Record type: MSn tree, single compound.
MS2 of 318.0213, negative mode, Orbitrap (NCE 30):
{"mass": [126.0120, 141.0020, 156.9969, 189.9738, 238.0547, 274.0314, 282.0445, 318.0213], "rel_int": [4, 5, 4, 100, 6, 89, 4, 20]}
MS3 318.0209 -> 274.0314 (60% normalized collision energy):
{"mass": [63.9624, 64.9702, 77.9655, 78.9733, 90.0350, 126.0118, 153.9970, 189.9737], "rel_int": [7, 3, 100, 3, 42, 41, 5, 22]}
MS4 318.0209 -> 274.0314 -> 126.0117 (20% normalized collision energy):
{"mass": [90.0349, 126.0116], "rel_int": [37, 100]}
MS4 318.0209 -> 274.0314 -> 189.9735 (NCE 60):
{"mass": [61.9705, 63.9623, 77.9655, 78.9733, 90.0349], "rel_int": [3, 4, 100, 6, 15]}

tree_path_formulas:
C12H13ClNO5S- -(CO2)-> C11H13ClNO3S- -(C5H8O)-> C6H5ClNO2S-
Question: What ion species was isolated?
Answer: [M-H]-
Question: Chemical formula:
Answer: C12H14ClNO5S
Question: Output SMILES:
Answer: O=C(O)C1(O)CCCN(S(=O)(=O)c2ccccc2Cl)C1
